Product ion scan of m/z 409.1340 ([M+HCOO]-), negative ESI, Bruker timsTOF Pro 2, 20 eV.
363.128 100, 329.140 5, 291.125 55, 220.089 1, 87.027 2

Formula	C20H20N4OS
Neutral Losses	CH2O2 (formic acid from the adduct) to 363.128
Groups	amide, thioether, benzene ring, pyridine, pyrazole
Smiles	C=CCSCC(=O)NCc1cn(-c2ccccc2)nc1-c1ccncc1
